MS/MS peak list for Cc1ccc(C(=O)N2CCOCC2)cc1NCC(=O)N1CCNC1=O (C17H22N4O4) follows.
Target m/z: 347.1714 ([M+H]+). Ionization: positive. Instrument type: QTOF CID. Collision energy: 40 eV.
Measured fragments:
peak_mz: 118.066, int: 45
peak_mz: 127.051, int: 53
peak_mz: 146.061, int: 83
peak_mz: 148.077, int: 34
peak_mz: 174.056, int: 25
peak_mz: 232.109, int: 17
peak_mz: 233.129, int: 100
peak_mz: 260.103, int: 70
